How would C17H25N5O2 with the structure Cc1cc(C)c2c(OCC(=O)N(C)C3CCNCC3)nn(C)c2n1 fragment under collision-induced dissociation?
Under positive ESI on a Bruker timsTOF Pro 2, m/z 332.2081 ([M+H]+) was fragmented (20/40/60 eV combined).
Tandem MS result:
[
(107.074,9);
(155.119,13);
(162.103,15);
(178.098,9);
(190.099,60);
(218.093,100);
(249.136,14);
(332.210,33)
]
